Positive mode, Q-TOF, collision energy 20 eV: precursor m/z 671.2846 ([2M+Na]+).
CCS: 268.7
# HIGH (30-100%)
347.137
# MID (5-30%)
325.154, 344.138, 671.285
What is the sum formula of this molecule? C19H20N2O3.
